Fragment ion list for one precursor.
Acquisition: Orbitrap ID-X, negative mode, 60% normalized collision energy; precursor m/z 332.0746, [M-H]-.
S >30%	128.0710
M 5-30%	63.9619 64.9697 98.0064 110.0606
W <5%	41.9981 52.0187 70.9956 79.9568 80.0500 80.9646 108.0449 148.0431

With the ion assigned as [M-H]-, the free molecule has mass 332.0746 + 1.0073 = 333.0819.
Only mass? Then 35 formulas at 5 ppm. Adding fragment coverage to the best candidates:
C12H19N3O4S2 +0.5 ppm, 100%
C9H20FN3O5S2 -2.9 ppm, 100%
C9H17F2N3O6S +3.8 ppm, 100%
C10H24NO5PS2 -4.4 ppm, 100%
Rather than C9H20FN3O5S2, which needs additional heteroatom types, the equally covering C12H19N3O4S2 is selected (+0.5 ppm, RDBE 5).
Interpreting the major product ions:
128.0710 C6H10NO2-, loss of C6H8N2O2S2
110.0606 C6H8NO-, loss of C6H10N2O3S2
98.0064 C4H4NS-, loss of C8H14N2O4S
64.9697 HO2S-, loss of C12H17N3O2S
63.9619 O2S-, loss of C12H18N3O2S
Substructures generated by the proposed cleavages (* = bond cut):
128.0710 *N1CCCC(C(=O)O)C1
110.0606 *C(=O)C1CCCN(*)C1
98.0064 *c1nc(C)cs1
The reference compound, Cc1csc(C(C)NS(=O)(=O)N2CCCC(C(=O)O)C2)n1, has the formula C12H19N3O4S2.
